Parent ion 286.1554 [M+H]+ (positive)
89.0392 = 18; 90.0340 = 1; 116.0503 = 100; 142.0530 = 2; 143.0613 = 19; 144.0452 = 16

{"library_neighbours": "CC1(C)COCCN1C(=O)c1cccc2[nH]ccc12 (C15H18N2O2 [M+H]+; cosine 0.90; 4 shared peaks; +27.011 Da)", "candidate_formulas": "C8H21ClFN7O (+0.4 ppm), C16H19N3O2 (+1.4 ppm), C13H23ClF3N (+3.5 ppm), C11H25FNO4P (-8.4 ppm); 22 CHNOPSFCl formulas within 10 ppm", "formula": "C16H19N3O2", "smiles": "c12cccc(C(=O)N3CCNC(=O)C3C(C)C)c1[nH]cc2", "instrument": "Bruker timsTOF Pro 2", "collision_energy": "60 eV", "ccs": "163.7"}
